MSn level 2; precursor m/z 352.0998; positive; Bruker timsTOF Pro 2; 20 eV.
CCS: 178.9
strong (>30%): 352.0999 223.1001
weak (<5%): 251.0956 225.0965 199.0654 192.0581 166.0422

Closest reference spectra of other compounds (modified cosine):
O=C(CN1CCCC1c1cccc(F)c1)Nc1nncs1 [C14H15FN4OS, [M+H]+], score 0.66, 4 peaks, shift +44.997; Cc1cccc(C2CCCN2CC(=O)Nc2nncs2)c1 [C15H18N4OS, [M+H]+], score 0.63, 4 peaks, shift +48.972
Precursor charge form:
[M+H]+
Formula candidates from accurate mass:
C15H18ClN5OS (+1.3 ppm), C18H11F2N5O (-1.8 ppm), C10H20F3N3O3S2 (+7.7 ppm); 97 CHNOPSFCl formulas within 10 ppm
MolecularFormula:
C15H18ClN5OS
Elucidated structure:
O=C(CN1CCCN(c2ccccc2Cl)CC1)Nc1nncs1
